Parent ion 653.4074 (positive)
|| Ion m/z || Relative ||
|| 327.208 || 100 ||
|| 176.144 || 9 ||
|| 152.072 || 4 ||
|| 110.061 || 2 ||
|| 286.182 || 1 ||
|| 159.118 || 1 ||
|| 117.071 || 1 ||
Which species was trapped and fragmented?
[2M+H]+
Molecule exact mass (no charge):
326.1994
Top-ranked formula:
C20H26N2O2
Interpreted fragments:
327.208 C20H27N2O2+; 176.144 C12H18N+; 152.072 C8H10NO2+
Give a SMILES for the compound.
Cc1noc(C)c1CCC(=O)N1CC(c2ccccc2)(C(C)C)C1
Instrument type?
Bruker timsTOF Pro 2
CE:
20/40/60 eV combined
CCS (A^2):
259.5
